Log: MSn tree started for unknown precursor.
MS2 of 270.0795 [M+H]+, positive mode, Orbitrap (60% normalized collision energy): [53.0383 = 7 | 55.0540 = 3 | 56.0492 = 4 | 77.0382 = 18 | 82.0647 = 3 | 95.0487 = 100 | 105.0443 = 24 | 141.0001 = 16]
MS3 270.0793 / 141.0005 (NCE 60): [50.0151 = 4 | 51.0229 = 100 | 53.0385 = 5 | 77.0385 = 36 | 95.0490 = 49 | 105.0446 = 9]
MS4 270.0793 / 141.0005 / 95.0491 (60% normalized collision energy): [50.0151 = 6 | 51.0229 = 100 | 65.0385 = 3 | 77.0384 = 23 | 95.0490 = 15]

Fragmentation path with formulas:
C12H16NO4S+, minus C6H11NO2 gives C6H5O2S+
Question: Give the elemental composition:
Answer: C12H15NO4S
Question: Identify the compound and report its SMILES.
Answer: O=C(O)C1CCCN(S(=O)(=O)c2ccccc2)C1
